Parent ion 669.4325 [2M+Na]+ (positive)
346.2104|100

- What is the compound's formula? C17H29N3O3
- Which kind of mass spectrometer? Bruker timsTOF Pro 2
- Which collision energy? 20 eV
- CCS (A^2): 252.7
